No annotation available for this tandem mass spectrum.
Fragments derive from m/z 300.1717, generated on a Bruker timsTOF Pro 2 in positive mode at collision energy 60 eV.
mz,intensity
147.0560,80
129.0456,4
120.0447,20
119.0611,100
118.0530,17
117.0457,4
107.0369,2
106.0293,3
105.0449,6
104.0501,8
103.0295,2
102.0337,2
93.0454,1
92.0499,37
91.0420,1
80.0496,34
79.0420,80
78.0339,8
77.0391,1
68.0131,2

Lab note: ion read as [M+H]+, so M = 300.1717 - 1.0073 = 299.1644 Da.
At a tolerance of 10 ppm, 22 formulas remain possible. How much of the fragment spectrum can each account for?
C17H21N3O2 +3.5 ppm, 100%
C12H22ClN7 +6.4 ppm, 92%
C10H18FN9O +8.7 ppm, 99%
The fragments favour C17H21N3O2 (+3.5 ppm; RDBE 9).
Breaking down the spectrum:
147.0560 C8H7N2O+, loss of C9H15NO
129.0456 C8H5N2+, loss of C9H17NO2
119.0611 C7H7N2+, loss of C10H15NO2
118.0530 C7H6N2+, loss of C10H16NO2
105.0449 C6H5N2+, loss of C11H17NO2
92.0499 C6H6N+, loss of C11H16N2O2
80.0496 C5H6N+, loss of C12H16N2O2
79.0420 C5H5N+, loss of C12H17N2O2
78.0339 C5H4N+, loss of C12H18N2O2
Substructures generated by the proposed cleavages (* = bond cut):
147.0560 *c1cc(-c2ccncc2)on1
80.0496 *c1ccncc1
79.0420 *c1ccncc1
78.0339 *c1ccncc1
Candidate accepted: CC1(C)CCCCC1NC(=O)c1cc(-c2ccncc2)on1, C17H21N3O2.
